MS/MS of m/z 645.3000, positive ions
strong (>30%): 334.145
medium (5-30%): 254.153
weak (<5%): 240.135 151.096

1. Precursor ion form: [2M+Na]+
2. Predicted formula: C16H25NO3S
3. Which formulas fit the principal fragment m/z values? 334.145 C16H25NNaO3S+; 240.135 C14H19NNaO+
4. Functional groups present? amide; sulfone; benzene ring
5. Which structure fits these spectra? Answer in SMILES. CCCN(C(=O)C(C)S(C)(=O)=O)C(CC)c1ccccc1
6. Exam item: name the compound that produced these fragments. 2-methanesulfonyl-N-(1-phenylpropyl)-N-propylpropanamide
7. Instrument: Bruker timsTOF Pro 2
8. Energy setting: 60 eV
9. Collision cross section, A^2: 250.4
